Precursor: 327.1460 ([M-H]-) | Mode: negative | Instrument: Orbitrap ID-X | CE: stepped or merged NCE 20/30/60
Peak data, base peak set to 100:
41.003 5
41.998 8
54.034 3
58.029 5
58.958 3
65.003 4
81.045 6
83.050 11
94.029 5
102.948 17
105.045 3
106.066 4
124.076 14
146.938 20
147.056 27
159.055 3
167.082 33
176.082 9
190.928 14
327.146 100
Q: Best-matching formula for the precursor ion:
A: C17H19N4O3-
Q: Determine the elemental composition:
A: C17H20N4O3
Q: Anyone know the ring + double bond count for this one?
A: 10
Q: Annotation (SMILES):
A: Cc1noc(C)c1CCC(=O)NCc1ccc(-c2ccnn2C)o1
